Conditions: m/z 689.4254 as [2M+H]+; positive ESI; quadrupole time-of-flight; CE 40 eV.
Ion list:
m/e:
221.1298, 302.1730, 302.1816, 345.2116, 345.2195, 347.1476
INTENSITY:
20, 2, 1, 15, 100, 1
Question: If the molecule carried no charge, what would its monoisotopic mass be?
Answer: 344.2100
Question: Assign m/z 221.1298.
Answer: C12H17N2O2+
Question: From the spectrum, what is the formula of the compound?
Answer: C20H28N2O3
Question: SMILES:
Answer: O=C(O)c1ccc(CN2CCN(C(=O)CC3CCCCC3)CC2)cc1
